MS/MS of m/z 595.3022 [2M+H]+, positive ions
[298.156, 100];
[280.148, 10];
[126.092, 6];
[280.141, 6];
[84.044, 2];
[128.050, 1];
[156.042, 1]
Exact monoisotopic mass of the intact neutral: 297.1477. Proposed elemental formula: C17H19N3O2. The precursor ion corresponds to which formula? C34H39N6O4+. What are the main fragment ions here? 298.156 C17H20N3O2+; 126.092 C7H12NO+. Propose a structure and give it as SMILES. CC(C)N1CCC(NC(=O)c2nccc3ccccc23)C1=O. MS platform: Bruker timsTOF Pro 2. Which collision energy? 40 eV. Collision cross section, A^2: 235.3.
